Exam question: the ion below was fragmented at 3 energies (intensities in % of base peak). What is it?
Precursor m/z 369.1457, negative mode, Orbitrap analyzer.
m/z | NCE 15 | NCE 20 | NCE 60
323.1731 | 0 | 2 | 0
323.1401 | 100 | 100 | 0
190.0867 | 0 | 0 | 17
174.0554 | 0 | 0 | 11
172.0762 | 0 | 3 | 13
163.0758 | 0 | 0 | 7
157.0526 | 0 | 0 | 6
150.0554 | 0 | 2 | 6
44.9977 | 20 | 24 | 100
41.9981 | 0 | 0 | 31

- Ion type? [M+HCOO]-
- Deduce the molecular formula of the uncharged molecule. C19H20N2O3
- Deduced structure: C1(=O)CCC(NC(=O)c2cccc(OC)c2)C(c2ccccc2)N1
